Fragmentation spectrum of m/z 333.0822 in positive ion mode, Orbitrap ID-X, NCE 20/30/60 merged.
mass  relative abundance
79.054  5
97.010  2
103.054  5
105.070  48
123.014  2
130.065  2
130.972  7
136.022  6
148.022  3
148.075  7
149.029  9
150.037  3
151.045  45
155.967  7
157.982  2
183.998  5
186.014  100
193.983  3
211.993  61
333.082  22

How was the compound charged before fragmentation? [M+H]+
Formula: C17H17ClN2OS
Which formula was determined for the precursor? C17H18ClN2OS+
Assigned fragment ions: 211.993 C9H7ClNOS+, 186.014 C8H9ClNS+, 151.045 C8H9NS+, 149.029 C8H7NS+, 105.070 C8H9+
Structure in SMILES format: CCn1c(C(=O)NCCc2ccccc2)cc2sc(Cl)cc21
